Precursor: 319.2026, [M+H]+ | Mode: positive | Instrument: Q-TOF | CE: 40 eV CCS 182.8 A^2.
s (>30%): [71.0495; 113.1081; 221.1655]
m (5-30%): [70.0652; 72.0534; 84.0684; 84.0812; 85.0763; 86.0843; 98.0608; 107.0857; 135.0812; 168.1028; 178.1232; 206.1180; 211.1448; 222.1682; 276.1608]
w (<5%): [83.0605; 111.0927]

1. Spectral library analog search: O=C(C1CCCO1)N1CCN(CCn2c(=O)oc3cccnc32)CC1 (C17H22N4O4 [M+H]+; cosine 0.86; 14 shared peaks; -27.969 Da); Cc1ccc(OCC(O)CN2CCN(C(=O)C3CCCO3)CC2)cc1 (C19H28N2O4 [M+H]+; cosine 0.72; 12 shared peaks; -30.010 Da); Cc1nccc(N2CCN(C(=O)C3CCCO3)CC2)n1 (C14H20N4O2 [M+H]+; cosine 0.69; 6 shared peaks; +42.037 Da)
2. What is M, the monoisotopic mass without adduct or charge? 318.1943
3. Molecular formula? C18H26N2O3
4. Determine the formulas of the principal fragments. 221.1655 C13H21N2O+; 178.1232 C11H16NO+; 135.0812 C9H11O+; 113.1081 C6H13N2+; 71.0495 C4H7O+
5. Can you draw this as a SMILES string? Cc1ccc(OCCN2CCN(C(=O)C3CCCO3)CC2)cc1
6. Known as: 1-[2-(4-methylphenoxy)ethyl]-4-(oxolane-2-carbonyl)piperazine
